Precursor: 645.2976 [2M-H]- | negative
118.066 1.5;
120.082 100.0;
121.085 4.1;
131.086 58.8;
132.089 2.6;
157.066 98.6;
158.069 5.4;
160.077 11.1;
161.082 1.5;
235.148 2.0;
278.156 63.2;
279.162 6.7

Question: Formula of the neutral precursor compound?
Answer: C20H21NO3
Question: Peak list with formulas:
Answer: 278.156 C19H20NO-; 157.066 C11H9O-; 120.082 C8H10N-
Question: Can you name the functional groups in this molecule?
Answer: carboxylic acid, amide, benzene ring
Question: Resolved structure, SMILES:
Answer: C(=O)(Cc1ccc2c(c1)CCC2)Nc1cccc(C(C)C(=O)O)c1
Question: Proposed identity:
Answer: 2-{3-[2-(2,3-dihydro-1H-inden-5-yl)acetamido]phenyl}propanoic acid
Question: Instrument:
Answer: Bruker timsTOF Pro 2
Question: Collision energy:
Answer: 60 eV
Question: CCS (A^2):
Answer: 240.1
